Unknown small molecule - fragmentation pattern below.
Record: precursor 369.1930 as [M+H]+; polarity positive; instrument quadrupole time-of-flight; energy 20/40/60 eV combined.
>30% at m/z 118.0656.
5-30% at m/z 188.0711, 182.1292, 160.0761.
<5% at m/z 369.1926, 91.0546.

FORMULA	C20H24N4O3
SMILES	CC(=O)N1c2ccccc2CC1C(=O)N1CCN(Cc2cc(C)no2)CC1
